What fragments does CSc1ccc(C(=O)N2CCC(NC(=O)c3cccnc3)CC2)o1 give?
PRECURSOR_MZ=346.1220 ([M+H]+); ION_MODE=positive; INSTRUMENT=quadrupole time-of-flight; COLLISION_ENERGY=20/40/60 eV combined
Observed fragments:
68.9797 (5, C3HS+), 69.9875 (5, C3H2S+), 78.0342 (9, C5H4N+), 84.0809 (4, C5H10N+), 85.0109 (100, C4H5S+), 87.0068 (5), 106.0290 (18, C6H4NO+), 113.0058 (5, C5H5OS+), 123.0557 (6, C6H7N2O+), 141.0010 (90, C6H5O2S+), 142.9957 (4), 223.0909 (2, C11H15N2OS+), 224.0746 (7, C11H14NO2S+), 232.1086 (48, C12H14N3O2+), 346.1222 (54, C17H20N3O3S+)
